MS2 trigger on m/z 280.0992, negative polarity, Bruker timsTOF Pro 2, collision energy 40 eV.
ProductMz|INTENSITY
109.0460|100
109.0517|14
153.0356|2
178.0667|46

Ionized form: [M-H]-
Which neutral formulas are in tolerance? C14H16FNO4 (+0.5 ppm), C7H16FN7O2S (-1.9 ppm), C9H17ClFN5O2 (+3.5 ppm), C7H19N7OS2 (-9.9 ppm); 26 CHNOPSFCl formulas within 10 ppm
Elemental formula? C14H16FNO4
How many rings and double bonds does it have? 7
Write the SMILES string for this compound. Cc1cc(C(=O)N2CCOCC2CC(=O)O)ccc1F
